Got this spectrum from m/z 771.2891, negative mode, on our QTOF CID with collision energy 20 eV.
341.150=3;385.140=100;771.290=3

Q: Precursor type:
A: [2M-H]-
Q: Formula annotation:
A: C20H22N2O6
Q: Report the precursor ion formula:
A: C40H43N4O12-
Q: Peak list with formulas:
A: 385.140 C20H21N2O6-, 341.150 C19H21N2O4-
Q: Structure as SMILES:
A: c1c(OC)c(OC)cc2c1C(CC(=O)O)N(C(=O)c1cccc(=O)n1C)CC2
